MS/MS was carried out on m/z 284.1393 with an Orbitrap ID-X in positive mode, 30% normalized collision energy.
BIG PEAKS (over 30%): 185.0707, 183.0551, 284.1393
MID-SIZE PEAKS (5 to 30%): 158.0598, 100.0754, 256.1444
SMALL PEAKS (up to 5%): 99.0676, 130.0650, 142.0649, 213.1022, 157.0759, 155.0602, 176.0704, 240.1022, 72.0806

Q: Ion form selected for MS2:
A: [M+H]+
Q: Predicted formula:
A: C16H17N3O2
Q: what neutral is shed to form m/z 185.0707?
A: C5H9NO
Q: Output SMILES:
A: CC1CN(C(=O)c2cncnc2-c2ccccc2)CCO1
